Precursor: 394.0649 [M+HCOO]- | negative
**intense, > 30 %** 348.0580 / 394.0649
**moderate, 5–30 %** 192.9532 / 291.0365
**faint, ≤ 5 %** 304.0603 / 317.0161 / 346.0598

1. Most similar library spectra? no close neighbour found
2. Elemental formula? C13H17ClFN3O3S
3. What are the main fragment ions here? 348.0580 C13H16ClFN3O3S-, 317.0161 C12H11ClFN2O3S-, 192.9532 C6H3ClFO2S-
4. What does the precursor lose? CH2O2 (formic acid from the adduct) to 348.0580
5. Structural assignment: CNC(=O)NC1CCCN(S(=O)(=O)c2ccc(F)c(Cl)c2)C1
6. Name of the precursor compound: 1-[1-(3-chloro-4-fluorobenzenesulfonyl)piperidin-3-yl]-3-methylurea
7. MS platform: Bruker timsTOF Pro 2
8. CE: 20 eV
9. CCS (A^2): 177.9
